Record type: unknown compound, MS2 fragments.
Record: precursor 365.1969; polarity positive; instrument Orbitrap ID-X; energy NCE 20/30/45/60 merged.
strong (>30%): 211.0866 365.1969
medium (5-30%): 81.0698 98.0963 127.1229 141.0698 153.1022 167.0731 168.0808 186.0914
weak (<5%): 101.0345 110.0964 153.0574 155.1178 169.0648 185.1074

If [M+H]+ is correct, the neutral compound is 365.1969 - 1.0073 = 364.1896 Da.
Considering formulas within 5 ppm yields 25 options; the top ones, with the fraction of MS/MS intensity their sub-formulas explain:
C11H22F2N10O2 +0.3 ppm, 95%
C21H24N4O2 -0.8 ppm, 100%
C12H26FN8O2P -1.1 ppm, 93%
C16H25ClN8 +1.5 ppm, 93%
C14H21FN10O +3.4 ppm, 99%
The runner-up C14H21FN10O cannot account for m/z 101.0345, which C21H24N4O2 explains as C3H5N2O2+.
Best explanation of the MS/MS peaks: C21H24N4O2 (-0.8 ppm, RDBE 12).
Fragments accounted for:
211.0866 C13H11N2O+, loss of C8H14N2O
168.0808 C12H10N+, loss of C9H15N3O2
167.0731 C12H9N+, loss of C9H16N3O2
155.1178 C8H15N2O+, loss of C13H10N2O
153.1022 C8H13N2O+, loss of C13H12N2O
127.1229 C7H15N2+, loss of C14H10N2O2
110.0964 C7H12N+, loss of C14H13N3O2
98.0963 C6H12N+, loss of C15H13N3O2
81.0698 C6H9+, loss of C15H16N4O2
In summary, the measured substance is Cc1nc(NC(=O)N2CC(=O)NC3CCCCC32)ccc1-c1ccccc1, of composition C21H24N4O2.
